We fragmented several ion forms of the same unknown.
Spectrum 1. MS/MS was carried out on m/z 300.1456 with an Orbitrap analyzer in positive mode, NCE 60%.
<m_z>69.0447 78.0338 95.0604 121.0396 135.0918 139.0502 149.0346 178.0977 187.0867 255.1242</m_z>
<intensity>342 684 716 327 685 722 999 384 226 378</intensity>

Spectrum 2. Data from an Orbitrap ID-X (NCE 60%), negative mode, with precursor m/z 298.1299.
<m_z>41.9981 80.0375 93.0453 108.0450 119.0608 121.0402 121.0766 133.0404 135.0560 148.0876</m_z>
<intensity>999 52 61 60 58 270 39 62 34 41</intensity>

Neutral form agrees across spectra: 299.1383 from 300.1456 as [M+H]+; 299.1372 from 298.1299 as [M-H]-.
formula: C15H17N5O2
fragments: from the [M+H]+ precursor, 178.0977 C9H12N3O+, 149.0346 C7H5N2O2+, 135.0918 C8H11N2+, 95.0604 C5H7N2+, 78.0338 C5H4N+
smiles: NC(=O)c1ccc(C(=O)N2CCCC(c3ncc[nH]3)C2)cn1
